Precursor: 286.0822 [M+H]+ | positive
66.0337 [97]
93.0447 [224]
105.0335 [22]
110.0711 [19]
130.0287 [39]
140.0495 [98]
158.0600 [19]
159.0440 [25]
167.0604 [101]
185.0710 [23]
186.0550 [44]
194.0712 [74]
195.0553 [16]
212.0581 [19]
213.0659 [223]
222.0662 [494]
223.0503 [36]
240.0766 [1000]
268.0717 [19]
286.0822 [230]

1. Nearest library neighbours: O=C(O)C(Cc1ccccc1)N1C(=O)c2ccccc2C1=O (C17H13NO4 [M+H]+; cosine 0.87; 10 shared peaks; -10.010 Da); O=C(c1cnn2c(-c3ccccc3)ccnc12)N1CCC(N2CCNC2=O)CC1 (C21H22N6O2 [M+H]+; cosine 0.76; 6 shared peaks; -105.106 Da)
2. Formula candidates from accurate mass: C14H11N3O4 (-0.1 ppm), C8H12N7O3P (+3.5 ppm), C9H20ClN3OS2 (+4.5 ppm); 16 CHNOPSFCl formulas within 5 ppm
3. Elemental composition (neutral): C14H11N3O4
4. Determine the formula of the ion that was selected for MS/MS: C14H12N3O4+
5. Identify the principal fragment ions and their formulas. 240.0766 C13H10N3O2+; 223.0503 C13H7N2O2+; 222.0662 C13H8N3O+; 194.0712 C12H8N3+; 186.0550 C11H8NO2+; 130.0287 C8H4NO+; 93.0447 C5H5N2+; 66.0337 C4H4N+
6. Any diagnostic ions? 105.0335 = benzoyl
7. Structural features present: carboxylic acid, imide, benzene ring, imidazole
8. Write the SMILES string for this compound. O=C(O)C(Cc1cnc[nH]1)N1C(=O)c2ccccc2C1=O
9. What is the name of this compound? phathalic-anhydride L-histidine
10. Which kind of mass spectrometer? Orbitrap ID-X, MSn scans merged into one pseudo-MS2
11. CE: NCE 20/30/40/60 merged
